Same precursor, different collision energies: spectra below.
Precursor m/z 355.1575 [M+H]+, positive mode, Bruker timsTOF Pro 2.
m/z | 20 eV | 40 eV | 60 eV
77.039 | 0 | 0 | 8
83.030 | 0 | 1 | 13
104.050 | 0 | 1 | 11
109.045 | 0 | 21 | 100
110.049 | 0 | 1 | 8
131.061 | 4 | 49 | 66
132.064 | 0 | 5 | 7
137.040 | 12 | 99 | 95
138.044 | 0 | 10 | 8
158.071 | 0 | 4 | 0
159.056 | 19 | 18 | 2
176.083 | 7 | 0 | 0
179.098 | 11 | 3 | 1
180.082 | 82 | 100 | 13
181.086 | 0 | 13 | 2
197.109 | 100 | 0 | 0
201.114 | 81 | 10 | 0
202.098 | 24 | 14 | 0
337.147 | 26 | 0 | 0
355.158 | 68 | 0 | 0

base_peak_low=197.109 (C10H14FN2O+); base_peak_high=109.045 (C7H6F+)
1. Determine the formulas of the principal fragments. 337.147 C19H18FN4O+, 197.109 C10H14FN2O+, 180.082 C10H11FNO+, 179.098 C10H12FN2+, 137.040 C8H6FO+, 109.045 C7H6F+, 104.050 C7H6N+
2. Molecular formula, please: C19H19FN4O2
3. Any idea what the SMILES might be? Cc1ccc(C(=O)NCCNC(=O)Cc2n[nH]c3ccccc23)cc1F
